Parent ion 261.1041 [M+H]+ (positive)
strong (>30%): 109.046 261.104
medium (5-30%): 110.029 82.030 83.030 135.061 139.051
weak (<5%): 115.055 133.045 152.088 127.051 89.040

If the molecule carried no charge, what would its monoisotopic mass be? 260.0961. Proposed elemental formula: C14H13FN2O2. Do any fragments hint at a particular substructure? 109.046 = fluorobenzyl. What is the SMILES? Cc1cc(C(=O)N2CC(c3ccccc3F)C2)on1. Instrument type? Bruker timsTOF Pro 2. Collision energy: stepped 20/40/60 eV. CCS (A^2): 157.7.
